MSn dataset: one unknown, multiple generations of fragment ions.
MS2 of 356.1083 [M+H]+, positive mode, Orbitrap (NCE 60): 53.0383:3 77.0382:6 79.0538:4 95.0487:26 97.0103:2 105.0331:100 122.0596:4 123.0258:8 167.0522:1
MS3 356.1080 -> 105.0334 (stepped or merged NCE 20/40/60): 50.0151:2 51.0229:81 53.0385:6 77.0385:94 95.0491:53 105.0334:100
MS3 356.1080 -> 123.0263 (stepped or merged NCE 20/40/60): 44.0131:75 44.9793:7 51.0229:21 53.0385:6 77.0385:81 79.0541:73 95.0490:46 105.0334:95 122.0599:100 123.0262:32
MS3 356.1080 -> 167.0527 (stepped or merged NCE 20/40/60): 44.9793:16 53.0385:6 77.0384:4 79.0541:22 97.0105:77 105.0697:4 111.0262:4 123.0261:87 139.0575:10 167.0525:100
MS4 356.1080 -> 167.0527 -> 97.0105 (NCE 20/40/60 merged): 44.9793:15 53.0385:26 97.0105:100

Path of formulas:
C17H23ClNO3S+ -(C10H18ClNO2S)-> C7H5O+
C17H23ClNO3S+ -(C10H16ClNO3)-> C7H7S+
C17H23ClNO3S+ -(C8H12ClNO2)-> C9H11OS+ -(C4H6O)-> C5H5S+
- Which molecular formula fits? C17H22ClNO3S
- Chemical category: Benzoic acids and derivatives
- Propose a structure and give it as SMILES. O=C(CCCCC1SCC(NC(=O)c2ccccc2)C1Cl)OC
